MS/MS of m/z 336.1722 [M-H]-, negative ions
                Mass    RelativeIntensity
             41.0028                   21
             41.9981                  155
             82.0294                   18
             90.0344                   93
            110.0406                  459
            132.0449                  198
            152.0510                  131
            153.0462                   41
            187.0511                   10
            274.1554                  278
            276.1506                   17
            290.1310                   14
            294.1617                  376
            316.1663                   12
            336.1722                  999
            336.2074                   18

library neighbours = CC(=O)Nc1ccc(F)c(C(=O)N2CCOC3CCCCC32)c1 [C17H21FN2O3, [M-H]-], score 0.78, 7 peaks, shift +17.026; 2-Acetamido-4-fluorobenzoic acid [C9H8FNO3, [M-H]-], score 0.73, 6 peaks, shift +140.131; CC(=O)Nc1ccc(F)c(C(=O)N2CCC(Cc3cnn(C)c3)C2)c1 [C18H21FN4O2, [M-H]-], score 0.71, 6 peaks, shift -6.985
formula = C17H24FN3O3
fragments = 294.1617 C15H21FN3O2-; 274.1554 C15H20N3O2-; 132.0449 C8H6NO-; 110.0406 C6H5FN-; 90.0344 C6H4N-; 41.9981 CNO-
diagnostic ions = 41.9981 = cyanate
groups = amide, alcohol, tertiary amine, benzene ring, piperazine, aryl fluoride
smiles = CCC(CO)N1CCN(C(=O)c2cc(NC(C)=O)ccc2F)CC1
instrument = Orbitrap ID-X
collision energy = NCE 20/30/60 merged
